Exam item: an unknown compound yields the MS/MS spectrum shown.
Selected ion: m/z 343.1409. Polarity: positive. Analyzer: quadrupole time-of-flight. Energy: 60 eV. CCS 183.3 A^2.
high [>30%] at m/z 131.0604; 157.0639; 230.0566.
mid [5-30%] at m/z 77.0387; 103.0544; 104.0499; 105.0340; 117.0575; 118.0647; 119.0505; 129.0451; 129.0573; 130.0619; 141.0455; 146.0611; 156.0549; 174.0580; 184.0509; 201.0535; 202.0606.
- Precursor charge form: [M+H]+
- How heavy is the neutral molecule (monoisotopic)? 342.1328
- Proposed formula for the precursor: C17H19N4O4+
- Product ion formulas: 230.0566 C11H8N3O3+, 202.0606 C10H8N3O2+, 184.0509 C10H6N3O+, 156.0549 C9H6N3+, 141.0455 C9H5N2+
- Identify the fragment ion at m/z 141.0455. C9H5N2+
- Anyone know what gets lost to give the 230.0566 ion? C6H11NO
- Formula: C17H18N4O4
- Rings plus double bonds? 11
- Functional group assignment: ester, amide, pyridine, furan, pyrazole
- SMILES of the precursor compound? n1c(-c2ccco2)cc(C(=O)OC(C)C(N)=O)c2cnn(C(C)C)c12
